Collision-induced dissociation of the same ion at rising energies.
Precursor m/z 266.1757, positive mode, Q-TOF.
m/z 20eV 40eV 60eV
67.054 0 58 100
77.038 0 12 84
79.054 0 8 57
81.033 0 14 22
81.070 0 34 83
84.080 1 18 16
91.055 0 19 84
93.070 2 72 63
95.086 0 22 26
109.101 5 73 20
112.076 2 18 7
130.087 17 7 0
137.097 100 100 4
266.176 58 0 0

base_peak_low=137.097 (C9H13O+); base_peak_high=67.054 (C5H7+)
- What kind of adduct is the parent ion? [M+H]+
- Which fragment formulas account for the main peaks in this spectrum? 137.097 C9H13O+; 130.087 C6H12NO2+; 112.076 C6H10NO+; 109.101 C8H13+; 95.086 C7H11+; 93.070 C7H9+; 91.055 C7H7+; 84.080 C5H10N+
- Write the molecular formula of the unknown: C15H23NO3
- So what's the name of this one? 3-methyl-1-[2-(4-methylcyclohexylidene)acetyl]pyrrolidine-3-carboxylic acid
- SMILES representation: CC1CCC(=CC(=O)N2CCC(C)(C(=O)O)C2)CC1
